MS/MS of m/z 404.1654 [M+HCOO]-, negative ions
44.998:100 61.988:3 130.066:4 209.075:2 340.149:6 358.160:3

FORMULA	C19H25N3O2S
SMILES	CC(C)(C)c1nc(CCNC(=O)NC2c3ccccc3CC2O)cs1
INSTRUMENT	Orbitrap ID-X
COLLISION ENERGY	NCE 20
